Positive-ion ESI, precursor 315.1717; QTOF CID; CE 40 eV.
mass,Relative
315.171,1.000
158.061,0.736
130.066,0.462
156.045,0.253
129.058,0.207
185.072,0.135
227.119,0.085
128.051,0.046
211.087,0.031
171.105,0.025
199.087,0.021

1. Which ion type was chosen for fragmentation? [M+H]+
2. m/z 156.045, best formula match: C10H6NO+
3. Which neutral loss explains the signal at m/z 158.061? C8H15NO2
4. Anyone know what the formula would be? C18H22N2O3
5. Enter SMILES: COCC1CN(C(=O)c2ccc3ncccc3c2)CC(C)(C)O1
